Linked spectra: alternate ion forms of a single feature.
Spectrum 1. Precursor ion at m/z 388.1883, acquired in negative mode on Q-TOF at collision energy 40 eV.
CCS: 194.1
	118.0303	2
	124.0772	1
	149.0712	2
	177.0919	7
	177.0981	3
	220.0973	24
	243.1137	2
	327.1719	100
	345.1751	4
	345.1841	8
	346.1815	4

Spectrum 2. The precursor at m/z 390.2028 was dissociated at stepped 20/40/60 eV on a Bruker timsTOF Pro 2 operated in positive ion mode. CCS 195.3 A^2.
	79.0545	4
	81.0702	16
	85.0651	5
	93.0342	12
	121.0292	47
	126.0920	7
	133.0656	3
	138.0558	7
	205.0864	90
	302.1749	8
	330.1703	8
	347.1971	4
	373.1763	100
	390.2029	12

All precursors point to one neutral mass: 389.1956 from 388.1883 as [M-H]-; 389.1955 from 390.2028 as [M+H]+.
Elemental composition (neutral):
C20H27N3O5
Key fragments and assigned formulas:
from the [M+H]+ precursor, 373.1763 C20H25N2O5+; 205.0864 C12H13O3+; 121.0292 C7H5O2+; 93.0342 C6H5O+; 81.0702 C6H9+
Structure, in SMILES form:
NC(=O)NC(=O)C1CCC(NC(=O)c2cccc(OCC3CCCO3)c2)CC1
